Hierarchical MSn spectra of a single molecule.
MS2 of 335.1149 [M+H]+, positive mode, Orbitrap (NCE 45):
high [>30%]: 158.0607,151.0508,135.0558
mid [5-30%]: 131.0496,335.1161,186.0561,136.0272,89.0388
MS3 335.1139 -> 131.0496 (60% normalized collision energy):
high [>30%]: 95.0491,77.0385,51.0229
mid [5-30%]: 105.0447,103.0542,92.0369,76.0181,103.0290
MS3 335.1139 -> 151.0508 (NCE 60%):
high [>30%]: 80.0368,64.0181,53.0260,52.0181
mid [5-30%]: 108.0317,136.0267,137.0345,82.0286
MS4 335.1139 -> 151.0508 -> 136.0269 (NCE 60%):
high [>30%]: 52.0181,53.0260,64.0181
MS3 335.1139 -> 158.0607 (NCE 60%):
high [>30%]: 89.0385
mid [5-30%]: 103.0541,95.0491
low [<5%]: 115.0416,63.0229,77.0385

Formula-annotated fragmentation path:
C18H15N4O3+ -(C8H7N3O2)-> C10H8NO+
MolecularFormula: C18H14N4O3. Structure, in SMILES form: COc1ccc(-c2noc(-c3cc4ccccc4c(=O)n3C)n2)cn1.
